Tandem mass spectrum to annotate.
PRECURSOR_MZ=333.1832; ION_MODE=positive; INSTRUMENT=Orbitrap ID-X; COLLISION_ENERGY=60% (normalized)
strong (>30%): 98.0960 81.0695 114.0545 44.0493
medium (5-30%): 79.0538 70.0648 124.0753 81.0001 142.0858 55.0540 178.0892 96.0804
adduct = [M+H]+
formula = C15H28N2O4S
groups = urea
smiles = CS(=O)(=O)C1CCCN(C(=O)NCCC2CCOCC2)CC1
